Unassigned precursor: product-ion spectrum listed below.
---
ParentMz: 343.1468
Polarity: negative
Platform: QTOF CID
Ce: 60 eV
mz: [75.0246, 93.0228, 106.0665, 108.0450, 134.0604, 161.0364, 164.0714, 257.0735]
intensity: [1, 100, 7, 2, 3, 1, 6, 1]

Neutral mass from [M-H]-: 343.1468 + 1.0073 = 344.1541 Da.
Elemental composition C19H21FN2O3 (+1.3 ppm, RDBE 10), picked from 63 formulas within 10 ppm.
With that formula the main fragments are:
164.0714 C9H10NO2-, loss of C10H10FNO
134.0604 C8H8NO-, loss of C11H12FNO2
106.0665 C7H8N-, loss of C12H12FNO3
Fragments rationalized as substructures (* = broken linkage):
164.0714 *c1ccnc(OC2CCOC2)c1
We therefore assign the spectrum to CC(C)(NC(=O)c1ccnc(OC2CCOC2)c1)c1cccc(F)c1, a compound of formula C19H21FN2O3.
Stereo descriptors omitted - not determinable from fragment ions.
